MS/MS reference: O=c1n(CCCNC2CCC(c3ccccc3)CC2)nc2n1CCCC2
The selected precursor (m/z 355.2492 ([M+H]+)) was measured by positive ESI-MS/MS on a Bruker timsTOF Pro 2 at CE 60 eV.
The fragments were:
152.082	100	C7H10N3O+
91.054	28	C7H7+
82.065	17	C5H8N+
180.114	16	C9H14N3O+
117.070	4	C9H9+
